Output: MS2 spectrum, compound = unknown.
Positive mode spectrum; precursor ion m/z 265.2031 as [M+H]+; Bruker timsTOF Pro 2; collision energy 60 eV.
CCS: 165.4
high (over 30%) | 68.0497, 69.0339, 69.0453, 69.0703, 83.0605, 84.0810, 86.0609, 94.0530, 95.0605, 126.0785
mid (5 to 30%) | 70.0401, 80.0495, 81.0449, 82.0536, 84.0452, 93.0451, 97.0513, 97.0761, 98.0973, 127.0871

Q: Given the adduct [M+H]+, what is the neutral mass? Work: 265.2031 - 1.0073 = 264.1958 Da.
Within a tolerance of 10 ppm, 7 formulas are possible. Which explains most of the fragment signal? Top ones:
C11H25FN4O2 -1.3 ppm, 33%
C14H24N4O +3.1 ppm, 100%
C12H29N2O2P -3.2 ppm, 25%
C7H21FN10 +8.9 ppm, 58%
C11H28N4OS -9.7 ppm, 21%
The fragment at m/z 86.0609 argues against C7H21FN10, since only C14H24N4O gives a fit, namely C4H8NO+.
best_formula=C14H24N4O ppm_error=+3.1 rdbe=5
Assign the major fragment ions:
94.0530 C5H6N2+, loss of C9H19N2O
93.0451 C5H5N2+, loss of C9H20N2O
86.0609 C4H8NO+, loss of C10H17N3
84.0810 C5H10N+, loss of C9H15N3O
69.0703 C5H9+, loss of C9H16N4O
69.0339 C4H5O+, loss of C10H20N4
68.0497 C4H6N+, loss of C10H19N3O
Substructures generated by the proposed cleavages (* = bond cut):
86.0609 *NC1COCC1*
69.0339 *C1COCC1*
Assigned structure CC1(C)CCCC(NC2COCC2n2ccnn2)C1; molecular formula C14H24N4O.
